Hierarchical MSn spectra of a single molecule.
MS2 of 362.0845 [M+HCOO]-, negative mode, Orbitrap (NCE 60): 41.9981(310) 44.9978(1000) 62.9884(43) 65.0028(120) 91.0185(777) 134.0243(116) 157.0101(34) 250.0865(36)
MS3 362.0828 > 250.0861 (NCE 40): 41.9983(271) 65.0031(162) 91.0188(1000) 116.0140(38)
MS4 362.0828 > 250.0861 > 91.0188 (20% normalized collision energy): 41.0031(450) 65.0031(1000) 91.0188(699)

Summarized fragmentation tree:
C18H14F2NO5- -(C2H2F2O3)-> C16H12NO2- -(C10H9NO)-> C6H3O-
{"formula": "C17H13F2NO3", "smiles": "O=C(NC1Cc2ccccc2C1)c1ccc2c(c1)OC(F)(F)O2"}
